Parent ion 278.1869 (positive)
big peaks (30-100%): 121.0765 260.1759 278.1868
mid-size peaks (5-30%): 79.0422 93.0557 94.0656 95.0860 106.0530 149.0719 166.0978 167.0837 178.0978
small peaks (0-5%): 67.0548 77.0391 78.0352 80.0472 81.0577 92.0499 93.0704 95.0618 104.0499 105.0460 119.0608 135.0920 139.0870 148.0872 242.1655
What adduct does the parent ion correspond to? [M+H]+. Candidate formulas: C12H24FN3O3 (-2.0 ppm), C15H23N3O2 (+2.2 ppm), C13H28NO3P (-3.8 ppm), C14H28ClNO2 (-4.4 ppm), C8H20FN9O (+7.7 ppm); 7 CHNOPSFCl formulas within 10 ppm. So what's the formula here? C15H23N3O2. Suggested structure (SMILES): CN(C)c1ccnc(C(=O)NCC2CCCCC2O)c1. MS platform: Bruker timsTOF Pro 2. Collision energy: stepped 20/40/60 eV.
